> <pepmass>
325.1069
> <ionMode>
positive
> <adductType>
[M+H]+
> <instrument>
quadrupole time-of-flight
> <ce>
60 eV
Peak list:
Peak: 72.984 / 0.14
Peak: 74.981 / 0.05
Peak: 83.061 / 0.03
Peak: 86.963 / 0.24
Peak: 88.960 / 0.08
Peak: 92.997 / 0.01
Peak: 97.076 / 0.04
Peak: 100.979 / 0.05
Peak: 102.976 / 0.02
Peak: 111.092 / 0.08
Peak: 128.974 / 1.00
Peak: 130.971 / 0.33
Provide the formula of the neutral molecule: C14H17ClN4O3. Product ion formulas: 128.974 C5H2ClO2+, 111.092 C6H11N2+, 72.984 C3H2Cl+. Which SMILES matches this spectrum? c1(C)nc(CN(C)C2CCN(C(=O)c3ccoc3Cl)C2)no1.
